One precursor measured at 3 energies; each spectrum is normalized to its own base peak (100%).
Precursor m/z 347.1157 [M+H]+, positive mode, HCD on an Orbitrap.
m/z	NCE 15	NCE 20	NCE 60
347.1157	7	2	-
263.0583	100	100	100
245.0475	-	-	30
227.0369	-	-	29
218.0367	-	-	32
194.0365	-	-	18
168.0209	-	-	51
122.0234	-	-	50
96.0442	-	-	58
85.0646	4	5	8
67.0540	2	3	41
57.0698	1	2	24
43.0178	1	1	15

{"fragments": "263.0583 C13H12ClN2O2+; 245.0475 C13H10ClN2O+; 227.0369 C13H8ClN2+; 168.0209 C8H7ClNO+; 122.0234 C6H4NO2+; 96.0442 C5H6NO+; 67.0540 C5H7+; 57.0698 C4H9+", "formula": "C18H19ClN2O3", "smiles": "Cc1ccc(Cl)cc1NC(=O)c1ccc(OC2CCOCC2)nc1"}
